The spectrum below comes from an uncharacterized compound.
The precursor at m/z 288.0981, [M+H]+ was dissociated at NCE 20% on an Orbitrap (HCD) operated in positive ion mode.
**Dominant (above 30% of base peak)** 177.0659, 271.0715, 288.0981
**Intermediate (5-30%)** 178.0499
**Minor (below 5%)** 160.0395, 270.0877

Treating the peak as [M+H]+ leaves a neutral of 288.0981 - 1.0073 = 287.0908 Da.
Mass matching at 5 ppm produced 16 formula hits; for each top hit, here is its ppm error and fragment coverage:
C14H13N3O4 +0.8 ppm, 100%
C14H19ClFNS -0.9 ppm, 50%
C12H15F2N3OS +1.5 ppm, 68%
Peak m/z 177.0659 is consistent with C9H9N2O2+, a subformula of C14H13N3O4 but not of C12H15F2N3OS.
Preferred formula C14H13N3O4 -- +0.8 ppm, RDBE 10, strongest fragment support.
Major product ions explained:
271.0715 C14H11N2O4+, loss of ammonia (H3N)
177.0659 C9H9N2O2+, loss of C5H5NO2
Q: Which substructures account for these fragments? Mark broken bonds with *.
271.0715 *Cc1cccc2c1C(=O)N(C1CCC(=O)NC1=O)C2=O
177.0659 *N1C(=O)c2cccc(CN)c2C1=O
This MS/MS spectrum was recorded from C1(=O)NC(=O)CCC1N1C(=O)c2cccc(CN)c2C1=O, which has the formula C14H13N3O4.
